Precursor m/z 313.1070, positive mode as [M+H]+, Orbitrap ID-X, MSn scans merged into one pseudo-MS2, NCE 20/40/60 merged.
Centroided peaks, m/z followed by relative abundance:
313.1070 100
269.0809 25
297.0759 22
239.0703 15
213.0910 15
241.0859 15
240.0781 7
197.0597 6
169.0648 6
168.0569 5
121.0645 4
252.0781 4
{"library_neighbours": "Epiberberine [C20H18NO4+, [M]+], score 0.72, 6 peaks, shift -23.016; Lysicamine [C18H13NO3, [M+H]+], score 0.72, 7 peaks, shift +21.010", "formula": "C18H16O5", "np_class": "Shikimates and Phenylpropanoids > Isoflavonoids > Isoflavones", "groups": "methoxy, benzene ring", "smiles": "COc1ccc(-c2coc3cc(OC)c(OC)cc3c2=O)cc1", "name": "4',6,7-Trimethoxyisoflavone", "reported_from": "Myroxylon peruiferum"}
